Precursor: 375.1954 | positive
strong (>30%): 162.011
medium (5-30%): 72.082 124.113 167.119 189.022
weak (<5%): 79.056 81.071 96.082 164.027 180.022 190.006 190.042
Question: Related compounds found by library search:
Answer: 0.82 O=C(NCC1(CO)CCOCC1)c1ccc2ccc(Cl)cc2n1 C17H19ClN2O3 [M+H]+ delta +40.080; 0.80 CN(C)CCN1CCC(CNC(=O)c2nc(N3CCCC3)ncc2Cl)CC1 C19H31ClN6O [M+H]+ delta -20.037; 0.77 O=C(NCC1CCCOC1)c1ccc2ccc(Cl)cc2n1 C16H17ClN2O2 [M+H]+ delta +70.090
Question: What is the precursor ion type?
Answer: [M+H]+
Question: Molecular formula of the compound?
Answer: C20H27ClN4O
Question: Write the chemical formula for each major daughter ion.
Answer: 189.022 C10H6ClN2+, 167.119 C9H15N2O+, 162.011 C9H5ClN+
Question: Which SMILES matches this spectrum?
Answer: C(NC(=O)c1ccc2ccc(Cl)cc2n1)C1CCN(CCN(C)C)CC1
Question: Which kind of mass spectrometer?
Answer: Bruker timsTOF Pro 2
Question: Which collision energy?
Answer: 60 eV
Question: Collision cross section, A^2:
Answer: 195.6
